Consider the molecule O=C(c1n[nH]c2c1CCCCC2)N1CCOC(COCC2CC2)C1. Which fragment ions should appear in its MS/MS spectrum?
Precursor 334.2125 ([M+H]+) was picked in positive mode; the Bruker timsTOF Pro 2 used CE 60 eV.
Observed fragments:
Intense: 135.092 [C8H11N2+]; 163.087 [C9H11N2O+]
Moderate: 80.050 [C5H6N+]; 81.045 [C4H5N2+]; 91.054 [C7H7+]; 93.058 [C6H7N+]; 94.065 [C6H8N+]; 95.073 [C6H9N+]; 107.060 [C6H7N2+]; 108.081 [C7H10N+]; 118.066 [C8H8N+]; 119.061 [C7H7N2+]
Collision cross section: 180.3
